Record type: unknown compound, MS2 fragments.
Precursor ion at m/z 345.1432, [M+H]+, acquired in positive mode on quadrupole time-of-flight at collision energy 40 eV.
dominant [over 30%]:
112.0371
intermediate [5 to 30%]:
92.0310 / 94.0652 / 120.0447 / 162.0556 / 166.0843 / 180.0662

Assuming [M+H]+, subtracting the adduct gives 345.1432 - 1.0073 = 344.1359 Da for the neutral.
Elemental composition C16H19F3N2O3 (+3.3 ppm, RDBE 7), picked from 71 formulas within 10 ppm.
Given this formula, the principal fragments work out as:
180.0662 C9H10NO3+, loss of C7H10F3N
166.0843 C7H11F3N+, loss of C9H9NO3
120.0447 C7H6NO+, loss of C9H14F3NO2
112.0371 C3H5F3N+, loss of C13H15NO3
94.0652 C6H8N+, loss of C10H12F3NO3
92.0310 C3H4F2N+, loss of C13H16FNO3
Solution: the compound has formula C16H19F3N2O3 and SMILES CC(=O)Nc1ccc(C(=O)OC2CCN(CC(F)(F)F)CC2)cc1.
